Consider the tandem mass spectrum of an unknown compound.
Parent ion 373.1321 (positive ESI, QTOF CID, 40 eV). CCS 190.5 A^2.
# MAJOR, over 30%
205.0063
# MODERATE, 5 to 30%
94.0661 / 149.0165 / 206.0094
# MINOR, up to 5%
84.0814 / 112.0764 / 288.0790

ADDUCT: [M+H]+
NEUTRAL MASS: 372.1241
PRECURSOR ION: C20H22ClN2O3+
FRAGMENTS: 288.0790 C16H15ClNO2+; 205.0063 C11H6ClO2+; 149.0165 C9H6Cl+; 112.0764 C6H10NO+; 94.0661 C6H8N+; 84.0814 C5H10N+
DIAGNOSTIC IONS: 84.0814 = tetrahydropyridinium (piperidine type)
FORMULA: C20H21ClN2O3
RDBE: 11
GROUPS: amide; benzene ring; piperidine; furan; aryl chloride
SMILES: O=C(NC1CC1)C1CCCN(C(=O)c2ccc(-c3ccccc3Cl)o2)C1
